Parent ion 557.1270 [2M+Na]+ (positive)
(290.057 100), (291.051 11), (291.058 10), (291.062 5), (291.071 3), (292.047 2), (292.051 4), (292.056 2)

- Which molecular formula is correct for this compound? C11H13N3O3S
- MS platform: Bruker timsTOF Pro 2
- Which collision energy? 20 eV
- CCS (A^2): 227.1
